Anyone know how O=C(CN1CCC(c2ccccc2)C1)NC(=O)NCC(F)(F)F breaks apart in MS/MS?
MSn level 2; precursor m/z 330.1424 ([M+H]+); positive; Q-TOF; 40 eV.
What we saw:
major (over 30%): m/z 160.1126, 131.0859
moderate (5 to 30%): m/z 231.1123, 91.0544, 85.0400
minor (up to 5%): m/z 183.0377, 143.0862, 113.0348
Collision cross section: 179.5
